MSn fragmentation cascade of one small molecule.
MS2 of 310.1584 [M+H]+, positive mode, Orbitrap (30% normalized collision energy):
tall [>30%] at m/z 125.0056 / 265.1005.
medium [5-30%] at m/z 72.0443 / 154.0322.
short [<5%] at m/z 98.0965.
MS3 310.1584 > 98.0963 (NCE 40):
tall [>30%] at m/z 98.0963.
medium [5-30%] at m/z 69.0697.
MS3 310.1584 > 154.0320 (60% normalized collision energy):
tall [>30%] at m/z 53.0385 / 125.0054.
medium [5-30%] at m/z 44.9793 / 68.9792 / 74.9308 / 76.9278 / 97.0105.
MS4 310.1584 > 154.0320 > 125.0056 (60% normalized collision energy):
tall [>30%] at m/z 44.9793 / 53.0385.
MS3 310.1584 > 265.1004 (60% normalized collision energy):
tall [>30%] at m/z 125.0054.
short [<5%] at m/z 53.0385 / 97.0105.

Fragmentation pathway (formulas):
C15H24N3O2S+ -(C9H12N2O2S)-> C6H12N+
C15H24N3O2S+ -(C8H16N2O)-> C7H8NOS+ -(CH3N)-> C6H5OS+
C15H24N3O2S+ -(C2H7N)-> C13H17N2O2S+
Formula: C15H23N3O2S
Smiles: Cc1csc(C(=O)NCC2CCN(C(=O)N(C)C)CC2)c1
